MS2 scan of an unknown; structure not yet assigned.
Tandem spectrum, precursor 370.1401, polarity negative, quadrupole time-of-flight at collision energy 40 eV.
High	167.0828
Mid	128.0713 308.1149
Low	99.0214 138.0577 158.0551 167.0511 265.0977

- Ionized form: [M-H]-
- Write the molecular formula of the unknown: C19H21N3O5
- functional_groups: carboxylic acid, amide, benzene ring, piperidine, pyrimidine
- Report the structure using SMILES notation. O=C(O)C1CCCN(C(=O)Cn2c(=O)ccn(Cc3ccccc3)c2=O)C1
